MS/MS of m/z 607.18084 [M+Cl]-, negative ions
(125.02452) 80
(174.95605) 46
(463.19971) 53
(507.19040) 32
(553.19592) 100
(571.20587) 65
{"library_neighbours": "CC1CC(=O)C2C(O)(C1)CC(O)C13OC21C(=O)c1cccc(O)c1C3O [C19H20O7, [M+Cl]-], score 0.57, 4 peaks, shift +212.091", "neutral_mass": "572.2105", "candidate_formulas": "C22H34F5N6O2PS (-1.3 ppm), C26H36O14 (+1.6 ppm), C20H38ClN6O9P (-2.1 ppm), C29H34FN2O7P (+4.7 ppm), C26H39Cl2N4O4P (+5.0 ppm); 313 CHNOPSFCl formulas within 5 ppm", "formula": "C26H36O14", "np_class": "Terpenoids; Triterpenoids", "name": "Eurycomanol 2-O-", "smiles": "C=C1C(O)C2(O)OCC34C(CC5C(C)=CC(OC6OC(CO)C(O)C(O)C6O)C(O)C5(C)C23)OC(=O)C(O)C14O", "main_family": "Simaroubaceae", "instrument": "Orbitrap ID-X", "collision_energy": "20% (normalized)"}
